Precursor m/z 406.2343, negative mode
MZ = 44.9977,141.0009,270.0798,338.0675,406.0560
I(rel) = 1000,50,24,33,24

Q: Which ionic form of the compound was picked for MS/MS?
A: [M+HCOO]-
Q: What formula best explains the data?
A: C20H31N3O3
Q: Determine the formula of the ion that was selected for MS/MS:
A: C21H32N3O5-
Q: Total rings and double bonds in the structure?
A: 7
Q: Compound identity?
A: 4-(2,2-dimethylpropanoyl)-N-[3-(3-methoxyphenyl)propyl]piperazine-1-carboxamide
Q: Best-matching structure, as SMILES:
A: COc1cccc(CCCNC(=O)N2CCN(C(=O)C(C)(C)C)CC2)c1
Q: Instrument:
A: Orbitrap ID-X
Q: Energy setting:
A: merged NCE 15/20/60
